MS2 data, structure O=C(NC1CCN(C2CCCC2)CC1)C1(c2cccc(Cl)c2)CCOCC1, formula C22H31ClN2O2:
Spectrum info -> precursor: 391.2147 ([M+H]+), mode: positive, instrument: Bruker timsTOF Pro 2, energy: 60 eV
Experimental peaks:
strong (>30%): 125.016 129.071 130.079 139.032 142.079 151.031 152.144 165.047
medium (5-30%): 84.082 103.055 115.055 116.063 128.063 137.016 141.071 177.047 195.058
weak (<5%): 83.050 149.016 150.128
